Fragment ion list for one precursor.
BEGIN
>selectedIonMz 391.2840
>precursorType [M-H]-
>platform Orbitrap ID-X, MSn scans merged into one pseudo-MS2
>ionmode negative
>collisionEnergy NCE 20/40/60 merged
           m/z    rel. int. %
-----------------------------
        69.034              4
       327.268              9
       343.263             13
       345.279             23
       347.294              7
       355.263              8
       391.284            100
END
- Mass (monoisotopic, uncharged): 392.2927
- Which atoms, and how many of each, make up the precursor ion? C24H39O4-
- Determine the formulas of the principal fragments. 355.263 C24H35O2-; 347.294 C23H39O2-; 345.279 C23H37O2-; 343.263 C23H35O2-; 327.268 C23H35O-
- Annotation, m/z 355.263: C24H35O2-
- Losses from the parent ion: H4O2 (two waters) to 355.263, CO2 (carbon dioxide) to 347.294, CH2O2 (formic acid (or H2O + CO)) to 345.279
- Assigned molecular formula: C24H40O4
- RDB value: 5
- Class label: Lipids and lipid-like molecules > Steroids and steroid derivatives > Bile acids, alcohols and derivatives
- Assign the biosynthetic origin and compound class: Terpenoids / Steroids
- Functional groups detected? carboxylic acid, alcohol, steroid-type tetracycle
- Compound: Deoxycholic acid
- Identify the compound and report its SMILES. C(CC(=O)O)C(C)C1CCC2C3CCC4CC(O)CCC4(C)C3CC(O)C12C
